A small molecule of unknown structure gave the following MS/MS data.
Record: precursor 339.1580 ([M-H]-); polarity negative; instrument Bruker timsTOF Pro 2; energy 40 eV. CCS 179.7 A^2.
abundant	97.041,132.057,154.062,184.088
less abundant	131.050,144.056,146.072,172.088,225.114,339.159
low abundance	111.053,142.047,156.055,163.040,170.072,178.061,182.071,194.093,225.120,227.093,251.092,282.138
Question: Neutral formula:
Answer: C17H20N6O2
Question: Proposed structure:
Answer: Cn1c(N2CCC(Nc3nc4ccccc4[nH]3)C2)cc(=O)n(C)c1=O
